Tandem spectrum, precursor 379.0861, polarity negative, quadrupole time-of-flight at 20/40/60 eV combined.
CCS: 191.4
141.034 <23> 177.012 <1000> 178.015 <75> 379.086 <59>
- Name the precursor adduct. [M-H]-
- Candidate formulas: C14H16F4N4O2S (+1.0 ppm), C21H17ClN2O3 (+1.6 ppm), C12H22F2O9S (-5.0 ppm), C11H12F4N8O3 (-9.1 ppm), C11H20ClF3N4O3S (+9.7 ppm); 169 CHNOPSFCl formulas within 10 ppm
- Composition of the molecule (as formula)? C21H17ClN2O3
- IHD? 14
- Structure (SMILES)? C1(C(N)=O)Cc2ccccc2N1C(=O)COc1ccc(Cl)c2ccccc12
- Identify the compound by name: (2S)-1-{2-[(4-chloronaphthalen-1-yl)oxy]acetyl}-2,3-dihydro-1H-indole-2-carboxamide
